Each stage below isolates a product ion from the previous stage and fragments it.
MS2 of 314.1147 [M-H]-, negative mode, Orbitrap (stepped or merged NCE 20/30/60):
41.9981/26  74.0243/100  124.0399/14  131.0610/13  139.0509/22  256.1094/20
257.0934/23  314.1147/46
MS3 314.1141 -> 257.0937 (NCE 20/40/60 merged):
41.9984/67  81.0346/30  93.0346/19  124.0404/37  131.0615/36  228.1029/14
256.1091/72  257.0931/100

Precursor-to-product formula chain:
C16H16N3O4- -(C2H3NO)-> C14H13N2O3-
Question: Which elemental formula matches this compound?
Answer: C16H17N3O4
Question: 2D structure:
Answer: CC(=NNC(=O)c1ccoc1C)c1ccccc1OCC(N)=O
